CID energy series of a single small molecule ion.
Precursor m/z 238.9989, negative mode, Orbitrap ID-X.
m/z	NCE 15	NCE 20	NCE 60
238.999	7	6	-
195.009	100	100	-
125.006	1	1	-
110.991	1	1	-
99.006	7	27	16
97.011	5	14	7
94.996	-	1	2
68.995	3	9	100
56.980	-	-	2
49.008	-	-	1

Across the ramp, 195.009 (C7H6F3OS-) is the base peak at the low end and 68.995 (CF3-) at the high end.
Adduct: [M-H]-
Fragments: 195.009 C7H6F3OS-, 99.006 C2H2F3O-, 97.011 C5H5S-, 68.995 CF3-
Formula: C8H7F3O3S
Smiles: FC(F)(F)COCc1ccc(C(=O)O)s1
